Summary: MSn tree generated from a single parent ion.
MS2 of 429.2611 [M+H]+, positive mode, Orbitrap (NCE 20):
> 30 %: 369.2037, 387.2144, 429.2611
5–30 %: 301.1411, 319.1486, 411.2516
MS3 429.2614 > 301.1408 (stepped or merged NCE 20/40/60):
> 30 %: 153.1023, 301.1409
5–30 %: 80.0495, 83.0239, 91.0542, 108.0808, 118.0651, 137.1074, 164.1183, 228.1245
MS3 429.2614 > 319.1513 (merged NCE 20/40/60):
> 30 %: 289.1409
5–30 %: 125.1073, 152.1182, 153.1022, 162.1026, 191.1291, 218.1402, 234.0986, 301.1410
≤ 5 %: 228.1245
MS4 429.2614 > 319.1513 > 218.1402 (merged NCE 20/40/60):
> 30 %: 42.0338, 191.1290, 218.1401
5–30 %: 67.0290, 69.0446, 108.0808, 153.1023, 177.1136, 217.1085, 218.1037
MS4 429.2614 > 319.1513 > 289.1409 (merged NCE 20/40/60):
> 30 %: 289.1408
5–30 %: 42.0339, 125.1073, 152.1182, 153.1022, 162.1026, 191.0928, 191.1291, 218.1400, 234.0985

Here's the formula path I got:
C22H33N6O3+ -(C8H16O)-> C14H17N6O2+
1. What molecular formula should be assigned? C22H32N6O3
2. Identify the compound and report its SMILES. CC(C)n1c(-n2nc(CC)cc2CC)nc2c1c(=O)n(CC(=O)C(C)(C)C)c(=O)n2C
3. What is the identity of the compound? 8-(3,5-Diethylpyrazolyl)-1-(3,3-dimethyl-2-oxobutyl)-3-methyl-7-(methylethyl)-1,3,7-trihydropurine-2,6-dione
